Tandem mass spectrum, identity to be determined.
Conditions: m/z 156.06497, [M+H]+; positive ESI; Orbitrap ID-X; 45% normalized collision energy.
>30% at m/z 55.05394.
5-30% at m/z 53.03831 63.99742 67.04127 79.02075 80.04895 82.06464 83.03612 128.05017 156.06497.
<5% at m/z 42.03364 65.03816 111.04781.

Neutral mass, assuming [M+H]+: 156.06497 - 1.0073 = 155.0577 Da.
My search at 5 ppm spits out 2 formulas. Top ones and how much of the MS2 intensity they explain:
C5H11F2NS -2.1 ppm, 60%
C7H9NO3 -3.5 ppm, 83%
Only C7H9NO3 explains m/z 83.03612, assigning it to C4H5NO+; C5H11F2NS does not.
Scoring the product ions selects C7H9NO3 (mass error -3.5 ppm, RDBE 4).
Can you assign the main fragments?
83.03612 C4H5NO+, loss of C3H5O2
82.06464 C5H8N+, loss of C2H2O3
80.04895 C5H6N+, loss of C2H4O3
67.04127 C4H5N+, loss of C3H5O3
42.03364 C2H4N+, loss of C5H6O3
Annotated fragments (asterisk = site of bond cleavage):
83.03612 *Cc1coc(*)n1
The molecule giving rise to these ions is CCCc1coc(C(=O)O)n1 (C7H9NO3).
